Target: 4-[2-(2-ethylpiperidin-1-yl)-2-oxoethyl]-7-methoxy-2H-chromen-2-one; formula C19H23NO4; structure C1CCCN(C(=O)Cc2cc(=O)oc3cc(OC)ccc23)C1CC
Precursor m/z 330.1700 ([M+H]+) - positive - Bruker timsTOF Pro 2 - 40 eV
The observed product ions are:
    '69.070': 7 (C5H9+)
    '84.081': 13 (C5H10N+)
    '95.086': 13 (C7H11+)
    '97.102': 14 (C7H13+)
    '98.061': 5 (C5H8NO+)
    '98.097': 6 (C6H12N+)
    '112.113': 46 (C7H14N+)
    '114.128': 5 (C7H16N+)
    '140.108': 100 (C8H14NO+)
    '161.060': 7 (C10H9O2+)
    '191.070': 10 (C11H11O3+)
    '217.050': 19 (C12H9O4+)
Ion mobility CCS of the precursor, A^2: 181.8
